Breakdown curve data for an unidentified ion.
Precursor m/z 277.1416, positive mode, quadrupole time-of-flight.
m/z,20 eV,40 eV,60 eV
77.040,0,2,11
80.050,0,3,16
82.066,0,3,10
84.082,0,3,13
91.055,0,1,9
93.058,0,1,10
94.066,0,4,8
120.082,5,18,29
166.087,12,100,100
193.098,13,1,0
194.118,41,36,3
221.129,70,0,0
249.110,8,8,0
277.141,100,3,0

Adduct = [M+H]+
Fragments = 84.082 C5H10N+, 80.050 C5H6N+, 77.040 C6H5+
Formula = C12H16N6O2
Smiles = C1CCC(C(=O)OCC)CN1c1ccc2nnnn2n1
